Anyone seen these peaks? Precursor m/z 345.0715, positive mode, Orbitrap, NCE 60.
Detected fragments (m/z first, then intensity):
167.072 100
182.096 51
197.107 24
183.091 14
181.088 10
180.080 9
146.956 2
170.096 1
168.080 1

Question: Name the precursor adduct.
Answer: [M+H]+
Question: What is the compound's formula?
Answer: C17H16N2O2S2
Question: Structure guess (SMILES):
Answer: c1csc(S(=O)(=O)NCc2cccnc2-c2cccc(C)c2)c1
Question: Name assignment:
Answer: N-{[2-(3-METHYLPHENYL)PYRIDIN-3-YL]METHYL}THIOPHENE-2-SULFONAMIDE
